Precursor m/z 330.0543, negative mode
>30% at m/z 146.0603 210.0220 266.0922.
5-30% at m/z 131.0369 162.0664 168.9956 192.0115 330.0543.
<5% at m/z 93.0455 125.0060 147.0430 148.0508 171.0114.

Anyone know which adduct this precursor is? [M-H]-
Monoisotopic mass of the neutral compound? 331.0627
Candidate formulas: C11H17F3NO3PS (-0.9 ppm), C9H18ClN3O6S (+3.3 ppm), C15H13N3O4S (-3.3 ppm); 37 CHNOPSFCl formulas within 5 ppm
Top-ranked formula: C15H13N3O4S
Translate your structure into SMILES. CN1C(C(=O)Nc2ccccn2)=C(O)c2ccccc2S1(=O)=O
Compound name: piroxicam
Instrument: Orbitrap ID-X
CE: 20% (normalized)
